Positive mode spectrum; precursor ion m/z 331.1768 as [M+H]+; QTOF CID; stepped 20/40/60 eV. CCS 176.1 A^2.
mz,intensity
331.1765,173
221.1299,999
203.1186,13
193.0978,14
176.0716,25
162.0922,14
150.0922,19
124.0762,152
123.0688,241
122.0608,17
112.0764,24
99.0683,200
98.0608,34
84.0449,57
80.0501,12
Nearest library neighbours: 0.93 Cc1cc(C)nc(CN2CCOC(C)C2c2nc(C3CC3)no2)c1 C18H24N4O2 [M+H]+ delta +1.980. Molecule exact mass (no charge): 330.1692. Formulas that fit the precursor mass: C17H22N4O3 (+1.0 ppm), C12H23ClN8O (+3.6 ppm), C15H27N2O4P (-4.0 ppm), C11H23N8O2P (+4.1 ppm), C15H19FN8 (-6.5 ppm); 41 CHNOPSFCl formulas within 10 ppm. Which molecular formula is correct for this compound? C17H22N4O3. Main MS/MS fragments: 221.1299 C12H17N2O2+, 124.0762 C7H10NO+, 98.0608 C5H8NO+, 84.0449 C4H6NO+. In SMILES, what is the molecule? C(c1cc(OC)ccn1)N1CCOC(C)C1c1nc(C2CC2)no1.
